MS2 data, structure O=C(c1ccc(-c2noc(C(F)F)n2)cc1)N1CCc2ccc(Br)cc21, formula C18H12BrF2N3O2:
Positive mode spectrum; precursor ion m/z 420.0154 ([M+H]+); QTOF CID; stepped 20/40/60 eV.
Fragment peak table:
strong (>30%): 223.033 420.016
medium (5-30%): 90.034 117.045 144.033
weak (<5%): 135.036 195.037 341.098
